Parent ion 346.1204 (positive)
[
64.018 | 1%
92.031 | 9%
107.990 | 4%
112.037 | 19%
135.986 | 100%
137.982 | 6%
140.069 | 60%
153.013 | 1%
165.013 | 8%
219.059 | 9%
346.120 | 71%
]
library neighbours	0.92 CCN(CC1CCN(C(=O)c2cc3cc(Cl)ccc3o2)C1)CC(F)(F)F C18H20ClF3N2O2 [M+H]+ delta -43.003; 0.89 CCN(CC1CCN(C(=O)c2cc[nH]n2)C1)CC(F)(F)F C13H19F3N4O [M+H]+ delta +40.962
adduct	[M+H]+
formula	C15H18F3N3OS
precursor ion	C15H19F3N3OS+
smiles	C1CN(C(=O)c2sccc2C#N)CC1CN(CC)CC(F)(F)F
name	2-(3-{[ethyl(2,2,2-trifluoroethyl)amino]methyl}pyrrolidine-1-carbonyl)thiophene-3-carbonitrile
instrument	Bruker timsTOF Pro 2
collision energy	stepped 20/40/60 eV
ccs	167.1
